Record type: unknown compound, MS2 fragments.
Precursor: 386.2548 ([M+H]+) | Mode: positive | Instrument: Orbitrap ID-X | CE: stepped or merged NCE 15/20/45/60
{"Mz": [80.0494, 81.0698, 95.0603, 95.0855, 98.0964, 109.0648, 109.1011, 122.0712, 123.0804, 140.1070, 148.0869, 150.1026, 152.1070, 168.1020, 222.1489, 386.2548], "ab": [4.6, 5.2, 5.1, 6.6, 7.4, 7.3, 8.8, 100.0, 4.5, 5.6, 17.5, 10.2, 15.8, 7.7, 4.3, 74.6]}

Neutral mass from [M+H]+: 386.2548 - 1.0073 = 385.2475 Da.
Formula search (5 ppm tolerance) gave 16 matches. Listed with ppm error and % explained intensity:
C21H31N5O2 -0.7 ppm, 100%
C18H32FN5O3 -3.6 ppm, 100%
C19H36N3O3P -4.9 ppm, 100%
Rather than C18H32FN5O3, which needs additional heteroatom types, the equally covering C21H31N5O2 is selected (-0.7 ppm, RDBE 9).
Interpretation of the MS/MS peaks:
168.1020 C9H14NO2+, loss of C12H18N4
152.1070 C9H14NO+, loss of C12H18N4O
150.1026 C8H12N3+, loss of C13H20N2O2
148.0869 C8H10N3+, loss of C13H22N2O2
122.0712 C6H8N3+, loss of C15H24N2O2
109.1011 C8H13+, loss of C13H19N5O2
109.0648 C7H9O+, loss of C14H23N5O
98.0964 C6H12N+, loss of C15H20N4O2
95.0855 C7H11+, loss of C14H21N5O2
The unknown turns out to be buspirone; its formula is C21H31N5O2 and its SMILES is O=C1CC2(CCCC2)CC(=O)N1CCCCN1CCN(c2ncccn2)CC1.
What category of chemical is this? Diazinanes / Piperazines
